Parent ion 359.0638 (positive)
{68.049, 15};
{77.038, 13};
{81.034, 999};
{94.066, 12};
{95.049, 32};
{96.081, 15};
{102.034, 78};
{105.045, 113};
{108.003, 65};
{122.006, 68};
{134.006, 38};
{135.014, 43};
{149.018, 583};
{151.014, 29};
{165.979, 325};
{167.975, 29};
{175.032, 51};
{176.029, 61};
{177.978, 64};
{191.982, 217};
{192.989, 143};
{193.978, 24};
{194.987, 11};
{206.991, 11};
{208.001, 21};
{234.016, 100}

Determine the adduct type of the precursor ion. [M+H]+. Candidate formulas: C16H14N4O2S2 (+2.0 ppm), C10H16F2N4O4S2 (-4.4 ppm), C16H6F4N6 (-6.9 ppm), C15H13F3N2O3S (-9.4 ppm); 153 CHNOPSFCl formulas within 10 ppm. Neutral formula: C16H14N4O2S2. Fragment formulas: 234.016 C10H8N3S2+; 122.006 C6H4NS+; 81.034 C5H5O+. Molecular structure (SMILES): CC(Sc1nnc2sc3ccccc3n12)C(=O)NCc1ccco1. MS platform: Bruker timsTOF Pro 2. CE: 60 eV. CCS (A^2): 182.5.
